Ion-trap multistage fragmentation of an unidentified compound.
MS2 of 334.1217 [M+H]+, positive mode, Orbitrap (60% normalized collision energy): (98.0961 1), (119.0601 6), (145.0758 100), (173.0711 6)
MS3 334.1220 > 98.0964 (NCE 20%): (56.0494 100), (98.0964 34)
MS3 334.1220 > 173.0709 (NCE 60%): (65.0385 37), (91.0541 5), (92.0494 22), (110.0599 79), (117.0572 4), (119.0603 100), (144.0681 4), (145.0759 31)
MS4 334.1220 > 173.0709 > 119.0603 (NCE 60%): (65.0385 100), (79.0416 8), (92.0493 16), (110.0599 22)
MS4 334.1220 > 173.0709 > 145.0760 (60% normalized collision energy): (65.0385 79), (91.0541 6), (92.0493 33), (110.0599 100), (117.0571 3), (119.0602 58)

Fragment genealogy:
C16H20N3O3S+ -(C10H8N2O3S)-> C6H12N+
C16H20N3O3S+ -(C6H11NO2S)-> C10H9N2O+ -(C3H2O)-> C7H7N2+
C16H20N3O3S+ -(C6H11NO2S)-> C10H9N2O+ -(CO)-> C9H9N2+
Q: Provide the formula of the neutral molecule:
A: C16H19N3O3S
Q: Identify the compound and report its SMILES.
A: Cc1cccn2cc(CC(=O)N3CC4CS(=O)(=O)CC4C3)nc12
